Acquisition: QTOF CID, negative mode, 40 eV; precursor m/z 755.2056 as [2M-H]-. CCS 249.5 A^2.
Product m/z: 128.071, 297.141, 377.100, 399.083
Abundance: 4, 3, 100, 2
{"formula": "C15H20F2N2O5S", "smiles": "CC(NS(=O)(=O)N1CCC(C(=O)O)CC1)c1cccc(OC(F)F)c1"}
